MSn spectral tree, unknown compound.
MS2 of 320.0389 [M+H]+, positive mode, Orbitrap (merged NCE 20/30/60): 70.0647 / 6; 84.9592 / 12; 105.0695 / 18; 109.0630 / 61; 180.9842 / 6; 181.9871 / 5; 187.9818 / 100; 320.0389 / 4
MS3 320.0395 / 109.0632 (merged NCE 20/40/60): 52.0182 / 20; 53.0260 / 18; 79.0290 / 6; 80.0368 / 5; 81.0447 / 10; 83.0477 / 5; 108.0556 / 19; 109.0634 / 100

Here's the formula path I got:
C14H15BrN3O+, minus C9H8BrO gives C5H7N3+
Formula	C14H14BrN3O
Smiles	Cc1ccccc1CC(=O)N1CCn2ncc(Br)c21
